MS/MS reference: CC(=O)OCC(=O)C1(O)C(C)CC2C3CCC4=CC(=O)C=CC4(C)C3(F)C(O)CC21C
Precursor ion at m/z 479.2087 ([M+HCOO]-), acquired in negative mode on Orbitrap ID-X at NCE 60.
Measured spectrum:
mz,intensity,formula
44.9977,95,CHO2-
59.0133,100,C2H3O2-
121.0650,3,
292.1094,10,
307.1326,11,
310.1201,4,C19H18O4-
325.1436,9,C20H21O4-
353.1743,5,C22H25O4-
